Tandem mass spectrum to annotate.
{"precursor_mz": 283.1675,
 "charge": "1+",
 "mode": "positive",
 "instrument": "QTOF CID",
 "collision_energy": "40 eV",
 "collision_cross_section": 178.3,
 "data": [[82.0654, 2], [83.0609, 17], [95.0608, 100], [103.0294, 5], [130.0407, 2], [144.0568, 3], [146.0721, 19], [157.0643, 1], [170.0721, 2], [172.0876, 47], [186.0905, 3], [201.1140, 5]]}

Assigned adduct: [M+H]+. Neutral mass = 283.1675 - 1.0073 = 282.1602 Da.
10 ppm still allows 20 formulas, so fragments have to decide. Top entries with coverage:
C12H19FN6O -0.8 ppm, 72%
C15H18N6 +3.3 ppm, 100%
C12H22N6S -8.7 ppm, 69%
Result: C15H18N6 explains the most MS/MS signal at +3.3 ppm, RDBE 10.
Major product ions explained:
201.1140 C11H13N4+, loss of C4H6N2
186.0905 C10H10N4+, loss of C5H9N2
172.0876 C10H10N3+, loss of C5H9N3
146.0721 C8H8N3+, loss of C7H11N3
103.0294 C6H3N2+, loss of C9H16N4
95.0608 C5H7N2+, loss of C10H12N4
83.0609 C4H7N2+, loss of C11H12N4
Substructure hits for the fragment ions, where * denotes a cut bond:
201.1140 *CN1CCN(c2ccc(C#N)cn2)CC1
186.0905 *N1CCN(c2ccc(C#N)cn2)CC1
172.0876 *CCN(CC*)c1ccc(C#N)cn1
103.0294 *c1ccc(C#N)cn1
Our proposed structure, Cn1cncc1CN1CCN(c2ccc(C#N)cn2)CC1, matches the formula C15H18N6.
